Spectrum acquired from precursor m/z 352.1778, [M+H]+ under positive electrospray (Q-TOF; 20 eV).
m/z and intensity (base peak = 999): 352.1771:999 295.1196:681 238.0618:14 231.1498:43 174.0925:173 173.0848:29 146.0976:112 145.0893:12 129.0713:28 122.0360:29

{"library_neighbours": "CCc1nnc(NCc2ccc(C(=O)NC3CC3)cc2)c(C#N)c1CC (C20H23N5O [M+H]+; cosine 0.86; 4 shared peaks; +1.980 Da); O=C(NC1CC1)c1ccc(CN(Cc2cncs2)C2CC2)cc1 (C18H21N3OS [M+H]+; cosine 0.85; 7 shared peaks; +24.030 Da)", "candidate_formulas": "C19H21N5O2 (+2.8 ppm), C14H27FN3O4P (-5.1 ppm), C14H19F2N9 (-7.5 ppm), C16H22F5N3 (-8.2 ppm); 38 CHNOPSFCl formulas within 10 ppm", "formula": "C19H21N5O2", "precursor_ion": "C19H22N5O2+", "fragments": "295.1196 C16H15N4O2+, 231.1498 C14H19N2O+, 174.0925 C11H12NO+, 146.0976 C10H12N+", "smiles": "Nc1ncncc1C(=O)N(Cc1ccc(C(=O)NC2CC2)cc1)C1CC1"}
